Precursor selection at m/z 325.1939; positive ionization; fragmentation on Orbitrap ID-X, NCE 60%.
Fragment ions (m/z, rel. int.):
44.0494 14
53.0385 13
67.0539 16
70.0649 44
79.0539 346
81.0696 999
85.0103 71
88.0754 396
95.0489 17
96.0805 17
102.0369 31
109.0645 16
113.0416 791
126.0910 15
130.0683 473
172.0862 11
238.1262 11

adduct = [M+H]+
neutral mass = 324.1871
fragments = 130.0683 C6H12NS+; 113.0416 C6H9S+; 88.0754 C4H10NO+; 81.0696 C6H9+; 79.0539 C6H7+
formula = C17H28N2O2S
smiles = C1CC(CNC(=O)C2CC=CCC2)(N2CCOCC2)CCS1
